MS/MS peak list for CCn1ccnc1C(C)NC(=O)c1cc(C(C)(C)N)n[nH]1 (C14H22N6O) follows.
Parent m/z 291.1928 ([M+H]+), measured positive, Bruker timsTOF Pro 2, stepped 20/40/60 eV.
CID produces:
123.0922 (999) / 274.1670 (500) / 95.0613 (405) / 291.1936 (50) / 108.0690 (34) / 135.0559 (33) / 97.0770 (22) / 77.0396 (21)
CCS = 176.4
